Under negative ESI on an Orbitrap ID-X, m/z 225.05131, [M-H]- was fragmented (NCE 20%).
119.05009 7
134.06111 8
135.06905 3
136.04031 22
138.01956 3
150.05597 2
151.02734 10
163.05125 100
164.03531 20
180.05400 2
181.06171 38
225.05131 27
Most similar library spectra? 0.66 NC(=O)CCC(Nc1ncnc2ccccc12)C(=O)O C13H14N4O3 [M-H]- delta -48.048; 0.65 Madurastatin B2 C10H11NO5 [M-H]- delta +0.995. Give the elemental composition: C9H10N2O5. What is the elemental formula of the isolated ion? C9H9N2O5-. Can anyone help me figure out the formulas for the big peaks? 181.06171 C8H9N2O3-, 164.03531 C8H6NO3-, 163.05125 C8H7N2O2-, 151.02734 C7H5NO3-, 136.04031 C7H6NO2-, 134.06111 C8H8NO-, 119.05009 C8H7O-. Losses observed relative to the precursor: CO2 (carbon dioxide) to 181.06171. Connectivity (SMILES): NC(Cc1ccc(O)c([N+](=O)[O-])c1)C(=O)O. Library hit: 3-Nitro-L-tyrosine.
